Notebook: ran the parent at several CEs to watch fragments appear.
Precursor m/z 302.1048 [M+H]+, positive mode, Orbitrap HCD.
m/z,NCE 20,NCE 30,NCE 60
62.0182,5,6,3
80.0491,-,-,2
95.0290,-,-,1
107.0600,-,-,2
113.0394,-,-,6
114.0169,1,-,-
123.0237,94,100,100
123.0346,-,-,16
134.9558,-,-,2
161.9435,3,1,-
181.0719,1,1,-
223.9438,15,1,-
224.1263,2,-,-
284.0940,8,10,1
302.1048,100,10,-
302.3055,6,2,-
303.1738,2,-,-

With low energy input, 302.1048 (C14H13FN5O2+) is the prominent product ion; with high energy input, 123.0237 (C7H4FO+) is.
1. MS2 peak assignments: 123.0237 C7H4FO+
2. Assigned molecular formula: C14H12FN5O2
3. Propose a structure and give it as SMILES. Cc1nc2nc(NC(=O)c3ccccc3F)[nH]n2c(=O)c1C
